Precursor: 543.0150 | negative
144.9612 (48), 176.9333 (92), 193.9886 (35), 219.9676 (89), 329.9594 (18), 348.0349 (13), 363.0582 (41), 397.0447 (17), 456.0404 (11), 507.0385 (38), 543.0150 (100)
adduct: [M-H]-
neutral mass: 544.0238
formula: C23H17Cl2F3N2O4S
fragments: 507.0385 C23H15ClF3N2O4S-; 219.9676 C7HF3NO2S-; 176.9333 C6H3Cl2S-; 144.9612 C6H3Cl2-
neutral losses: ClH (hydrogen chloride) to 507.0385
smiles: COc1cc2c(cc1OC)CN(C(=O)c1c(Sc3c(Cl)cccc3Cl)cc(C(F)(F)F)[nH]c1=O)C2
instrument: Orbitrap ID-X
collision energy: NCE 30%
